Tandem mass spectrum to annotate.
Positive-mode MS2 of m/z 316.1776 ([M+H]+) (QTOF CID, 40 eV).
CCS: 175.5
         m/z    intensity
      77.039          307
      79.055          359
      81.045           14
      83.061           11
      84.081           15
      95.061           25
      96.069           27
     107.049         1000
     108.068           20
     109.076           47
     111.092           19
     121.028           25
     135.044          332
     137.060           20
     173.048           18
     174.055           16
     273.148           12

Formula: C16H21N5O2
Smiles: CN(C)C1CN(C(=O)c2ccoc2C2CC2)CC1n1ccnn1
